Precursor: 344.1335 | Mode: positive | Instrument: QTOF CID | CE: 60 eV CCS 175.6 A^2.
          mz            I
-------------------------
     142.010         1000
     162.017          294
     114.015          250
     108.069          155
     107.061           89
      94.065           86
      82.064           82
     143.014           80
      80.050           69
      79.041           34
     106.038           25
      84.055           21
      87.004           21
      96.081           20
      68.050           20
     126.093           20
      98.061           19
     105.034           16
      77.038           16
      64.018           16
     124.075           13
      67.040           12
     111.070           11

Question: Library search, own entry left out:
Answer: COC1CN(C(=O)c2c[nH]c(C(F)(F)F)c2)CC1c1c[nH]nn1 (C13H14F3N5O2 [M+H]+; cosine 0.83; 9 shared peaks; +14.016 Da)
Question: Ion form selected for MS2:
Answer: [M+H]+
Question: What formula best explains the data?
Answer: C14H16F3N5O2
Question: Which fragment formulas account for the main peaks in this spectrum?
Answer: 162.017 C6H3F3NO+; 142.010 C6H2F2NO+; 114.015 C5H2F2N+; 82.064 C5H8N+; 80.050 C5H6N+
Question: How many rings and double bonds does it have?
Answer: 8
Question: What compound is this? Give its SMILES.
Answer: COC1CN(C(=O)c2c[nH]c(C(F)(F)F)c2)CC1c1cn(C)nn1
